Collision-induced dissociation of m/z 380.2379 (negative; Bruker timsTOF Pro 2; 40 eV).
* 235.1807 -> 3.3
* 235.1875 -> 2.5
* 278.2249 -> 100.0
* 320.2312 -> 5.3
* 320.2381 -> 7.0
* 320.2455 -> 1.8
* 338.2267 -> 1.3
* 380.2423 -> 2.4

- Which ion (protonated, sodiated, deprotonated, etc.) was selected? [M-H]-
- Formula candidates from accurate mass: C18H29F2N7 (-0.2 ppm), C20H35N3O2S (+0.5 ppm), C28H31N (-1.2 ppm), C25H32FNO (-4.2 ppm), C14H33FN7O2P (+9.0 ppm); 31 CHNOPSFCl formulas within 10 ppm
- Which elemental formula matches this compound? C20H35N3O2S
- What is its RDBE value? 5
- Structure, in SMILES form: CC(=O)NC1(C(=O)NCC2(N3CCSCC3)CCCCC2)CCCCC1
- Name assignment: 1-acetamido-N-{[1-(thiomorpholin-4-yl)cyclohexyl]methyl}cyclohexane-1-carboxamide
